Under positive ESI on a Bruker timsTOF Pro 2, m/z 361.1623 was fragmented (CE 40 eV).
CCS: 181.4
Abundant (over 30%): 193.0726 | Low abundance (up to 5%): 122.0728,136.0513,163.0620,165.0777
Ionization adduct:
[M+H]+
Formula:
C16H20N6O4
Candidate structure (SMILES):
Cn1cnc2c1c(=O)n(CC(=O)NC1CCN(C3CC3)C1=O)c(=O)n2C
